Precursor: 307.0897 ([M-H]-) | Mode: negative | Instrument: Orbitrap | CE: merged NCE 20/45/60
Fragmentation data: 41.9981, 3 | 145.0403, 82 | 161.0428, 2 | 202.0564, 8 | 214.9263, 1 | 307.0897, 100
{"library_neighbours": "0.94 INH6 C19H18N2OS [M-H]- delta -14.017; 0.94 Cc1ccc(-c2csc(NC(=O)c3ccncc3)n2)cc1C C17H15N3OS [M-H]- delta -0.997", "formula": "C18H16N2OS", "precursor_ion": "C18H15N2OS-", "fragments": "202.0564 C11H10N2S-, 41.9981 CNO-", "smiles": "Cc1ccc(-c2csc(NC(=O)c3ccccc3)n2)c(C)c1", "name": "INH1"}
